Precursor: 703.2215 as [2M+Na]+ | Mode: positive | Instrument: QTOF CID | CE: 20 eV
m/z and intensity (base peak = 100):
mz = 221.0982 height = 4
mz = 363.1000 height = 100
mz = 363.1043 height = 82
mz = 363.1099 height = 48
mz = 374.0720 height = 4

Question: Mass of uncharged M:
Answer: 340.1147
Question: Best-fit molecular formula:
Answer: C15H15F3N4O2
